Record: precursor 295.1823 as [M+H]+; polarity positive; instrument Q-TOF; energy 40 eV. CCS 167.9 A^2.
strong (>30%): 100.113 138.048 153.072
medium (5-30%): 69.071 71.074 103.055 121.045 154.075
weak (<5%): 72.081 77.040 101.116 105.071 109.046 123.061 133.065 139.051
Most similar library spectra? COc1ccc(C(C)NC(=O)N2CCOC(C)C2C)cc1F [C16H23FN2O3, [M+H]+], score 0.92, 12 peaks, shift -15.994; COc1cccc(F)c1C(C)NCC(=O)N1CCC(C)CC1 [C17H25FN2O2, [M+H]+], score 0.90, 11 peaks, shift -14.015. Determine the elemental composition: C16H23FN2O2. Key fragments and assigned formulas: 153.072 C9H10FO+; 138.048 C8H7FO+; 121.045 C8H6F+; 100.113 C6H14N+; 71.074 C4H9N+. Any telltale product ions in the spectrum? 109.046 = fluorobenzyl. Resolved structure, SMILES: COc1cc(CCNC(=O)N(C)C(C)C2CC2)ccc1F.
